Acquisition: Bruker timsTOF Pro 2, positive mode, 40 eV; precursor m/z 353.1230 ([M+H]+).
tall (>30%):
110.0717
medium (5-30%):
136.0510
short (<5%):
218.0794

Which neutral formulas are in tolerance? C16H15F3N4O2 (+2.9 ppm), C12H23F3O6S (-2.9 ppm), C10H18ClFN8O3 (-4.9 ppm), C9H12F4N10O (+7.3 ppm); 96 CHNOPSFCl formulas within 10 ppm
What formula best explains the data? C16H15F3N4O2
Interpreted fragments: 136.0510 C6H6N3O+, 110.0717 C5H8N3+
Precursor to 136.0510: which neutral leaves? C10H10F3NO
Number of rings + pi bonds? 10
What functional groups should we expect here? urea, benzene ring, trifluoromethyl
SMILES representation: Cc1nnccc1NC(=O)NC1(c2cccc(OC(F)(F)F)c2)CC1
